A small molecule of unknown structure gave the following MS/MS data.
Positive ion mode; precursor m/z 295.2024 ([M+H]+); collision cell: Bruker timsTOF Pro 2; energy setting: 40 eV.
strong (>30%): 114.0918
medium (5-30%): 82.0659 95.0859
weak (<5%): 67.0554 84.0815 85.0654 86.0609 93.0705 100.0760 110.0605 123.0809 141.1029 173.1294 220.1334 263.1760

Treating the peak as [M+H]+ leaves a neutral of 295.2024 - 1.0073 = 294.1951 Da.
Only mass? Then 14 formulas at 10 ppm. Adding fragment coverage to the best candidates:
C16H26N2O3 +2.7 ppm, 87%
C10H27N6O2P +6.2 ppm, 84%
C9H23FN8O2 +7.9 ppm, 83%
Best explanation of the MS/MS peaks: C16H26N2O3 (+2.7 ppm, RDBE 5).
The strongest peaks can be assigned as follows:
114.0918 C6H12NO+, loss of C10H15NO2
100.0760 C5H10NO+, loss of C11H17NO2
95.0859 C7H11+, loss of C9H16N2O3
82.0659 C5H8N+, loss of C11H19NO3
Here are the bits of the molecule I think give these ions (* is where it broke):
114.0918 *N1CCCC1(*)COC
95.0859 *CC1=CCCCC1
These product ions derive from CNC(=O)C1(COC)CCCN1C(=O)CC1=CCCCC1, molecular formula C16H26N2O3.
Without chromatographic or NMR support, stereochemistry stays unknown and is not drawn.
